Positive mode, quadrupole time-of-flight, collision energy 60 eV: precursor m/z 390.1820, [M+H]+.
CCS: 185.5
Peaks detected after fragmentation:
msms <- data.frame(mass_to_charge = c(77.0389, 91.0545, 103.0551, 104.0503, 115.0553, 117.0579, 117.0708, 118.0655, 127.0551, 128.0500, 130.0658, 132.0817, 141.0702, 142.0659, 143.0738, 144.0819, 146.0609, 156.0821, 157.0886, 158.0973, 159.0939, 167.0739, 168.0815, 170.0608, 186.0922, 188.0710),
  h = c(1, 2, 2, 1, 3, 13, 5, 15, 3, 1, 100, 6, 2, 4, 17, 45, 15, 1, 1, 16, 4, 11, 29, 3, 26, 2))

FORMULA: C23H23N3O3
GROUPS: carboxylic acid, amide, benzene ring, indole
SMILES: O=C(CCCc1c[nH]c2ccccc12)NC(Cc1c[nH]c2ccccc12)C(=O)O
